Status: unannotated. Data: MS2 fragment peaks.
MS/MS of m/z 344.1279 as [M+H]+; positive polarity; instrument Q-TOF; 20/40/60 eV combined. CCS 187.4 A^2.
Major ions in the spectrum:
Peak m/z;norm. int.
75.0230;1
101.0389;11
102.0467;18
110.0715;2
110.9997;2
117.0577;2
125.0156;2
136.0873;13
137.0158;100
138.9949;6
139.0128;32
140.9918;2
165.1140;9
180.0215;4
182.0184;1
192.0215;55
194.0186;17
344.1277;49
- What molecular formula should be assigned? C17H18ClN5O
- Which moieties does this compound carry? secondary amine; benzene ring; aryl chloride
- Structure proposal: N(Cc1ncc(-c2ccc(Cl)cc2)o1)C1CCc2nc(C)nn2C1
